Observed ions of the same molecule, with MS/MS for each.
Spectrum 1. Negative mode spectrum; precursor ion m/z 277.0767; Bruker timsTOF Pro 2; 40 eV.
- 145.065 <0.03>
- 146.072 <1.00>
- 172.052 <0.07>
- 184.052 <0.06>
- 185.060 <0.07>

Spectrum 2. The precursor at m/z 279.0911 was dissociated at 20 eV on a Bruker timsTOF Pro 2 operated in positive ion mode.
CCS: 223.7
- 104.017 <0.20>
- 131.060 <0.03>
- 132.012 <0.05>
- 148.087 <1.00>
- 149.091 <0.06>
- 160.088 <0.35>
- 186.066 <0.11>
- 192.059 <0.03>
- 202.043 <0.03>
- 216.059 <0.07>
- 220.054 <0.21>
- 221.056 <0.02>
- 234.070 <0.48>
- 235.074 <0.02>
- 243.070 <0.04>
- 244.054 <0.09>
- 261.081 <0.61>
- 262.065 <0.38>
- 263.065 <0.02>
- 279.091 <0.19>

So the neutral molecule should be 278.0840 from 277.0767 as [M-H]-; 278.0838 from 279.0911 as [M+H]+.
Elemental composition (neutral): C12H14N4O2S. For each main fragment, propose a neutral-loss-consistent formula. from the [M+H]+ precursor, 262.065 C12H12N3O2S+, 261.081 C12H13N4OS+, 234.070 C11H12N3OS+, 160.088 C9H10N3+, 148.087 C8H10N3+. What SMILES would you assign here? Cc1ccc(NC(=O)CSCC(N)=O)c2[nH]ncc12.
